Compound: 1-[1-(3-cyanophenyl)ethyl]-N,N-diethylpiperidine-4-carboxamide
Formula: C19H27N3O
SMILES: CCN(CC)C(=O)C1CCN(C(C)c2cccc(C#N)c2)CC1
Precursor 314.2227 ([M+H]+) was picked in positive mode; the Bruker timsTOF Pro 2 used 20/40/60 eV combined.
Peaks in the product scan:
74.0970 6
77.0392 7
82.0657 2
84.0813 13
94.0657 5
103.0547 25
112.0762 31
130.0656 46
185.1654 3
241.1340 19
314.2232 100
CCS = 179.5
